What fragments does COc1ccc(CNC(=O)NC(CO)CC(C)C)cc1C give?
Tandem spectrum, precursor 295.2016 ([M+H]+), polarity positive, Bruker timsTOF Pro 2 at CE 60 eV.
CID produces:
tall (30-100%)	135.081, 91.055
medium (5-30%)	120.057, 119.050, 105.071, 79.055, 77.038
short (0-5%)	103.055
